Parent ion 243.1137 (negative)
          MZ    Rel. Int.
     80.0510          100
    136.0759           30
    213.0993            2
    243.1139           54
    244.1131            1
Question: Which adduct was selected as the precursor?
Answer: [M-H]-
Question: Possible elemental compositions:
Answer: C14H16N2O2 (-0.8 ppm), C9H17ClN6 (+2.7 ppm), C7H16N8S (-3.6 ppm), C11H17FN2O3 (-5.5 ppm); 12 CHNOPSFCl formulas within 10 ppm
Question: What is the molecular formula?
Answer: C14H16N2O2
Question: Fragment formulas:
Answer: 136.0759 C8H10NO-; 80.0510 C5H6N-
Question: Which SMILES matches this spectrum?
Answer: Cc1[nH]ccc1C(=O)Nc1ccc(CCO)cc1
Question: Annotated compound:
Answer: N-[4-(2-hydroxyethyl)phenyl]-2-methyl-1H-pyrrole-3-carboxamide
Question: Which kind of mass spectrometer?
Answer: Bruker timsTOF Pro 2
Question: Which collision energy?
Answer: 20 eV
Question: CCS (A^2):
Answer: 163.5
